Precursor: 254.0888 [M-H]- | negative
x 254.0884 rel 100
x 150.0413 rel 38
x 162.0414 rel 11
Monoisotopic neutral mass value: 255.0968. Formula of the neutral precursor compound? C9H13N5O4. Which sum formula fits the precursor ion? C9H12N5O4-. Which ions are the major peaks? 162.0414 C6H4N5O-, 150.0413 C5H4N5O-. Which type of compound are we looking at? Purines and purine derivatives. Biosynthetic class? Alkaloids; Pseudoalkaloids; pteridine alkaloids. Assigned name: Ganciclovir. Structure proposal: Nc1nc(=O)c2ncn(COC(CO)CO)c2[nH]1. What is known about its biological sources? Homo sapiens, Acremonium persicinum. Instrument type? Orbitrap ID-X. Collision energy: 20% (normalized).
